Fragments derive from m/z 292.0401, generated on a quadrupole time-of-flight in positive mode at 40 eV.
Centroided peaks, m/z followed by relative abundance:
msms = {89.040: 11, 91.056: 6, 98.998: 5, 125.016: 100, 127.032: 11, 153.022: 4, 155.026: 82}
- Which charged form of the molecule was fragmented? [M+H]+
- Which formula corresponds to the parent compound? C11H14ClNO4S
- Top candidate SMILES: COc1ccc(Cl)cc1CS(=O)(=O)C(C)C(N)=O
